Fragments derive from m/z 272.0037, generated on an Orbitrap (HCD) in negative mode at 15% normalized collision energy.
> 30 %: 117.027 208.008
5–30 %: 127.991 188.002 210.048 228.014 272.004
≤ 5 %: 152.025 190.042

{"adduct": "[M-H]-", "formula": "C10H6ClF2N3O2", "smiles": "O=C(O)c1cnn(-c2ncccc2Cl)c1C(F)F"}
